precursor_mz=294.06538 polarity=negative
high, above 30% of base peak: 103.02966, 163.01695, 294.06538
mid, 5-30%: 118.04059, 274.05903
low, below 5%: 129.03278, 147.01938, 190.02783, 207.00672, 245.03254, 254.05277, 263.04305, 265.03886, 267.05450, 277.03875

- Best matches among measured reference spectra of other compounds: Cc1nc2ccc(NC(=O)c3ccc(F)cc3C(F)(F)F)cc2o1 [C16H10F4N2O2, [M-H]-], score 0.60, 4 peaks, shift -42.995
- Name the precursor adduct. [M-H]-
- Predicted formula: C14H9F4N3
- Exercise: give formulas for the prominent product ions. 277.03875 C14H5F4N2-; 274.05903 C14H7F3N3-; 163.01695 C7H3F4-; 118.04059 C6H4N3-; 103.02966 C6H3N2-
- Can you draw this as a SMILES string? N#Cc1ccc(NCc2cc(F)cc(C(F)(F)F)c2)cn1
- MS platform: Orbitrap ID-X
- CE: NCE 30
